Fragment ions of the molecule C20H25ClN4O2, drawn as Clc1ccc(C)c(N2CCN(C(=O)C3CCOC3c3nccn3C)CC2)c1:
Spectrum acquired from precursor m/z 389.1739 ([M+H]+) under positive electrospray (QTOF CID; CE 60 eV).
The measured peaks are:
+++ over 30%: 111.0560 133.0790 179.0820 168.0580 152.0267 109.0405 131.0736 166.0425 208.0765 97.0290 117.0578 237.0793
